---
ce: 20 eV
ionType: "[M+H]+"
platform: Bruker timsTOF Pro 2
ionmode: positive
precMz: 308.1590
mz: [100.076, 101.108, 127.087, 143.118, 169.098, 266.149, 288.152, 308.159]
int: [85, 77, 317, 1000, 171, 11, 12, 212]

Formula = C13H20F3N3O2
Groups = amide; urea; trifluoromethyl
Smiles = CC(=O)N1CCCN(C(=O)NCC2(C(F)(F)F)CC2)CC1
Name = 4-acetyl-N-{[1-(trifluoromethyl)cyclopropyl]methyl}-1,4-diazepane-1-carboxamide
